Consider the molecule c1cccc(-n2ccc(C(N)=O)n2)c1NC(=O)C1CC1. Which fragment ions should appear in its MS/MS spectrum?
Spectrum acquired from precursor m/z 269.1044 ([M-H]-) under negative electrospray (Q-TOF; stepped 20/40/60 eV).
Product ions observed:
> 30 % | 117.0458, 131.0621, 269.1041
5–30 % | 130.0517, 226.0973
≤ 5 % | 156.0550
